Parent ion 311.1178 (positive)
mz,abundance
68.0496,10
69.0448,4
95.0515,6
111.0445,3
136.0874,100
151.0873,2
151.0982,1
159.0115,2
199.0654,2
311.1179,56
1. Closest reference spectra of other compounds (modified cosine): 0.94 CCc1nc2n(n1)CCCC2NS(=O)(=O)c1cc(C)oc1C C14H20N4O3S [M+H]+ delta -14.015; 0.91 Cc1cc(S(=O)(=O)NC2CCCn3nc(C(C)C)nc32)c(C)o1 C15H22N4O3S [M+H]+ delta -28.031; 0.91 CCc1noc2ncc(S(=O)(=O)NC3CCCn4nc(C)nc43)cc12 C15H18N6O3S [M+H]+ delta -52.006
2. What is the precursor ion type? [M+H]+
3. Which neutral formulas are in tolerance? C13H18N4O3S (+1.8 ppm), C16H14F4N2 (+3.9 ppm), C16H20FO3P (-9.3 ppm), C11H17F3N4OS (+9.7 ppm); 46 CHNOPSFCl formulas within 10 ppm
4. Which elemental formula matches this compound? C13H18N4O3S
5. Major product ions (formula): 136.0874 C7H10N3+, 68.0496 C4H6N+
6. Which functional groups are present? sulfonamide; furan
7. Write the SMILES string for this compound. Cc1nc2n(n1)CCCC2NS(=O)(=O)c1cc(C)oc1C
8. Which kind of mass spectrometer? Bruker timsTOF Pro 2
9. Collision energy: 20/40/60 eV combined
10. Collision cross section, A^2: 171.2
